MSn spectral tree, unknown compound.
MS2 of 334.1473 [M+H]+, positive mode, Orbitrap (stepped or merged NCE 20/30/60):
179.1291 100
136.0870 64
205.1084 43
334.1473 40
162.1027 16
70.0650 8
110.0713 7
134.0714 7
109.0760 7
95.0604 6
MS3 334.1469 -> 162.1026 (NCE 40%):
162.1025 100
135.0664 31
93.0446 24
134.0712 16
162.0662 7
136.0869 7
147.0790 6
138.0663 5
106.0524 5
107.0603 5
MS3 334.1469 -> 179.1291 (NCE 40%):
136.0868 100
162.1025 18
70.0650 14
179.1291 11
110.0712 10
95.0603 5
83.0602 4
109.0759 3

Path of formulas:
C16H18F2N5O+ -(C7H6F2N2O)-> C9H12N3+
C16H18F2N5O+ -(C7H3F2NO)-> C9H15N4+
1. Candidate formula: C16H17F2N5O
2. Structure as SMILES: Cc1ccc(N2CCN(C(=O)Nc3cc(F)cc(F)c3)CC2)nn1
